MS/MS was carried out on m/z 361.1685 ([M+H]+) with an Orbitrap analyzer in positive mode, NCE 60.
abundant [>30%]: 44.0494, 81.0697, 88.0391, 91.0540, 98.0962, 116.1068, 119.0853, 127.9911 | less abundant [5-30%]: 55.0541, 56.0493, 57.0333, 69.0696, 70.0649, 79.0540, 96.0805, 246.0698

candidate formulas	C13H25ClN8S (+0.2 ppm), C11H27ClFN6O2P (+1.8 ppm), C18H24N4O2S (-2.1 ppm), C18H30ClO3P (-2.5 ppm), C19H25N2O3P (+2.6 ppm); 38 CHNOPSFCl formulas within 5 ppm
formula	C18H24N4O2S
smiles	CC(C)(c1ccccc1)c1nnc(NC(=O)N2CCCC(CO)C2)s1
